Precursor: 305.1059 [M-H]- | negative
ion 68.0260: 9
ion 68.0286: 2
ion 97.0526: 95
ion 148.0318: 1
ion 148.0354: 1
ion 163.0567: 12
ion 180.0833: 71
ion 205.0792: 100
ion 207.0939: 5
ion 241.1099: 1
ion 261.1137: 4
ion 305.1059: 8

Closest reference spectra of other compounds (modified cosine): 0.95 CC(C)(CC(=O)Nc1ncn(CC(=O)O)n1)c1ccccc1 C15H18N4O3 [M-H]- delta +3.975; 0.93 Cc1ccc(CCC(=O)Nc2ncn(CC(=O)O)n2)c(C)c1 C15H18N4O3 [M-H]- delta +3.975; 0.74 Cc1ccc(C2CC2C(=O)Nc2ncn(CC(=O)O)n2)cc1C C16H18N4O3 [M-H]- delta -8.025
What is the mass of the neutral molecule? 306.1128
Formula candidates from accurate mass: C14H15FN4O3 (+1.2 ppm), C12H17F3N4S (+1.9 ppm), C8H17F3N4O5 (-6.3 ppm), C12H14F4N4O (+9.2 ppm), C11H19FN4O3S (-9.8 ppm); 47 CHNOPSFCl formulas within 10 ppm
From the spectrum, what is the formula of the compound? C14H15FN4O3
What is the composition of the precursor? C14H14FN4O3-
Canonical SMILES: CC(CC(=O)Nc1ncn(CC(=O)O)n1)c1ccc(F)cc1
Instrument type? Bruker timsTOF Pro 2
CE: stepped 20/40/60 eV
Collision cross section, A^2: 170.5
